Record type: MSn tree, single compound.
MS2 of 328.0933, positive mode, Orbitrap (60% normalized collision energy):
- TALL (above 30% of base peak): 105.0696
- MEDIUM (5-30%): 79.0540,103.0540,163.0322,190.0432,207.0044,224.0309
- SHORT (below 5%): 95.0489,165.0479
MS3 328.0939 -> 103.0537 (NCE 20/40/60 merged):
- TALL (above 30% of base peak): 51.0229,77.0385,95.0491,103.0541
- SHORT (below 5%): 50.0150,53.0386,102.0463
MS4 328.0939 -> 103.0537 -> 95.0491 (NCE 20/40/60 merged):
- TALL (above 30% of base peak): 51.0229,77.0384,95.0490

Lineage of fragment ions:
C17H18N3S2+ -(C9H11N3S2)-> C8H7+
Q: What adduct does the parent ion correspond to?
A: [M+H]+
Q: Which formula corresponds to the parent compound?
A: C17H17N3S2
Q: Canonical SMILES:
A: Nc1nc(SCCc2ccccc2)nc2sc3c(c12)CCC3
